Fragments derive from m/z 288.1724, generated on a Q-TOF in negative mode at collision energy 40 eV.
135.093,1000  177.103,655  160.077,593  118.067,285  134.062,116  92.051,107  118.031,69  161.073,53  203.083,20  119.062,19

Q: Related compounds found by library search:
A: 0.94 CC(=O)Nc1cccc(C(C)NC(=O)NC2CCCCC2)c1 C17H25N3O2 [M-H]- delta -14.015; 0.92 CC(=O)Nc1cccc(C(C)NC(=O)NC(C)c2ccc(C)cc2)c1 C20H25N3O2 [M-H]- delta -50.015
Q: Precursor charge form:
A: [M-H]-
Q: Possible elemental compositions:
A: C16H23N3O2 (+2.2 ppm), C15H28ClNO2 (-4.1 ppm), C11H24ClN7 (+5.2 ppm); 9 CHNOPSFCl formulas within 10 ppm
Q: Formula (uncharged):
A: C16H23N3O2
Q: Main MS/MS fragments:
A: 177.103 C10H13N2O-, 161.073 C9H9N2O-, 160.077 C10H10NO-, 135.093 C8H11N2-, 134.062 C8H8NO-, 118.067 C8H8N-, 118.031 C7H4NO-, 92.051 C6H6N-
Q: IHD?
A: 7
Q: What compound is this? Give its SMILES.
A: CC(=O)Nc1cccc(C(C)NC(=O)NCC2CCC2)c1
